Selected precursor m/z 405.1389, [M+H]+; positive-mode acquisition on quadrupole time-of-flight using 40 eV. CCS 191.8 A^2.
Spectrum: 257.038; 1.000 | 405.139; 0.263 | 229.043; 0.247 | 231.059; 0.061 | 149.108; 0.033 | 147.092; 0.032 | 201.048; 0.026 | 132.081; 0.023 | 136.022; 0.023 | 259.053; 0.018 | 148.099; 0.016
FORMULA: C22H20N4O2S
GROUPS: amide, pyridine, pyrrolidine, furan, thiophene, pyrimidine
SMILES: O=C(c1sc2nc(-c3ccco3)nc(C)c2c1C)N1CCCC1c1cccnc1
